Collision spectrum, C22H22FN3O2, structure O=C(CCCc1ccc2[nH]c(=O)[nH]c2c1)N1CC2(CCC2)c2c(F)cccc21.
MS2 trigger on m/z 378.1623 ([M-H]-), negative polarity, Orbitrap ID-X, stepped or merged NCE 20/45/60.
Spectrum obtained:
- major (over 30%): 378.163,201.067,148.057
- moderate (5 to 30%): 146.049,350.133,147.056,176.088,173.072
- minor (up to 5%): 183.056,172.064,159.056,144.045
